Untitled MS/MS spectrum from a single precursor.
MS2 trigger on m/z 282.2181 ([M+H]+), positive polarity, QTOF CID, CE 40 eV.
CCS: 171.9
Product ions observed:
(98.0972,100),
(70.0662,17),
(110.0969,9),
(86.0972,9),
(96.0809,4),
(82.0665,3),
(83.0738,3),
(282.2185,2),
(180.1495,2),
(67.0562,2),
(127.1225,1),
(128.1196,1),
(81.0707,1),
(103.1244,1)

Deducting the [M+H]+ adduct from the precursor gives 282.2181 - 1.0073 = 281.2108 Da.
Only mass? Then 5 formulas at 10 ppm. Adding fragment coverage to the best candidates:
C8H27N9S -0.7 ppm, 86%
C15H27N3O2 +1.8 ppm, 99%
C8H24FN9O +7.3 ppm, 88%
Given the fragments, C15H27N3O2 is the most plausible formula (+1.8 ppm; RDBE 4).
Annotated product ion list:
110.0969 C7H12N+, loss of C8H16N2O2
98.0972 C6H12N+, loss of C9H16N2O2
96.0809 C6H10N+, loss of C9H18N2O2
86.0972 C5H12N+, loss of C10H16N2O2
70.0662 C4H8N+, loss of C11H20N2O2; pyrrolinium (proline/pyrrolidine immonium)
These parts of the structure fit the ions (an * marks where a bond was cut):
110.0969 *C1CCNC12CCC2
98.0972 *C1CCN(C)CC1
96.0809 *C1CCN(C)CC1
86.0972 *CCN(C)CC*
The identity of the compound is CN1CCC(OCC(=O)NC2CCNC23CCC3)CC1, formula C15H27N3O2.
